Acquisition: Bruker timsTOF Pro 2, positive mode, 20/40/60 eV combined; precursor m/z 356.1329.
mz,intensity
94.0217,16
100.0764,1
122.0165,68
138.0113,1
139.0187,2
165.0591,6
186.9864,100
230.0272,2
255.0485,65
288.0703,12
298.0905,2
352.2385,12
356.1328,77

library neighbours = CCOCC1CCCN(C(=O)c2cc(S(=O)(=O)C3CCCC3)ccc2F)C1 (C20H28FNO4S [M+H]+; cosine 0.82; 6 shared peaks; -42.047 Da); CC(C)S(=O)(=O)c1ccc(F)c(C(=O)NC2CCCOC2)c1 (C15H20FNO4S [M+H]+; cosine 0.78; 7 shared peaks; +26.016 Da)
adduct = [M+H]+
formula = C17H22FNO4S
smiles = CC1COCCN1C(=O)c1cc(S(=O)(=O)C2CCCC2)ccc1F
